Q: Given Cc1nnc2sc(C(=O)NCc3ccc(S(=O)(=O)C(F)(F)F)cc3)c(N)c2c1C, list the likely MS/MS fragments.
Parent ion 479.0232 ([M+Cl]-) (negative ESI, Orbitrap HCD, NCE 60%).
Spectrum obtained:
M/Z;Rel. Int.;ion
70.983;4;
137.018;3;
165.996;56;C7H4NO2S-
167.004;38;
178.044;100;
194.999;13;
208.987;4;
263.994;6;
